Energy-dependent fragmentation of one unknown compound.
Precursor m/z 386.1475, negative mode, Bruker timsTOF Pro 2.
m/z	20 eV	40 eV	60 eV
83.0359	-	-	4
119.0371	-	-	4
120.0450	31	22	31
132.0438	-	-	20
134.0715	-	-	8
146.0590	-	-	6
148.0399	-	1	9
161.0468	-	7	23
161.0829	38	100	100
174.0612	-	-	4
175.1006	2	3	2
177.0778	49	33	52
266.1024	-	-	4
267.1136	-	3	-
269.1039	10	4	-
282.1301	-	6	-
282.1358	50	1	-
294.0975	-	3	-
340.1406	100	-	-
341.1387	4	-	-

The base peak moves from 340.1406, C17H18N5O3-, at the lowest energy to 161.0829, C8H9N4-, at the highest.
1. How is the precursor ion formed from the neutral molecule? [M+HCOO]-
2. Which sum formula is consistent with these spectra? C17H19N5O3
3. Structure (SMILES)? CCCc1cc(Oc2ccc(OCC(=O)NC)cc2)n2ncnc2n1
